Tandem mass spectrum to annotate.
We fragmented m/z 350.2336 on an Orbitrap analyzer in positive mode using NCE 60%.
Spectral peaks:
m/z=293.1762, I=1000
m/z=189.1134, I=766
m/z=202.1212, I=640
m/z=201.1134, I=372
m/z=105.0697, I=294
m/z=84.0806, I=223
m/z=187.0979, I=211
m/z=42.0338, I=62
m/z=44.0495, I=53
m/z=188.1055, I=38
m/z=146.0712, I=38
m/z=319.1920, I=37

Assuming [M+H]+, what neutral mass results? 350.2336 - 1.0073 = 349.2263 Da.
Mass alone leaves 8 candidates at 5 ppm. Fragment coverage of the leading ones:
C13H28F5N5 -0.5 ppm, 47%
C21H27N5 -0.9 ppm, 100%
C18H28FN5O -4.2 ppm, 73%
Looks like C21H27N5 is the answer: fragments fit, -0.9 ppm, RDBE 11.
Annotated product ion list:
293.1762 C18H21N4+, loss of C3H7N
202.1212 C11H14N4+, loss of C10H14N
201.1134 C11H13N4+, loss of C10H15N
189.1134 C10H13N4+, loss of C11H15N
187.0979 C10H11N4+, loss of C11H17N
105.0697 C8H9+, loss of C13H19N5
84.0806 C5H10N+, loss of C16H18N4
Fragments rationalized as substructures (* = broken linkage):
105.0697 *CCc1ccccc1
84.0806 *CCN(C)CC*
The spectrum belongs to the C21H27N5 compound Cc1c(C)n(CCc2ccccc2)c2ncnc(N3CCN(C)CC3)c12.
